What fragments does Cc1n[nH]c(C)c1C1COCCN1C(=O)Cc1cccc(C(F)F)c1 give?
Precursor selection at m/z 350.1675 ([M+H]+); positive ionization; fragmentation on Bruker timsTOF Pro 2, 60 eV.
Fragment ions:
{"productMz": [86.0600, 91.0543, 101.0387, 109.0762, 122.0528, 123.0591, 141.0515, 149.0402], "abundance": [327, 191, 175, 191, 149, 173, 1000, 204], "annotation": ["C4H8NO+", "C7H7+", "C8H5+", "C6H9N2+", "", "C8H8F+", "C8H7F2+", "C9H6FO+"]}
CCS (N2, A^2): 170.7
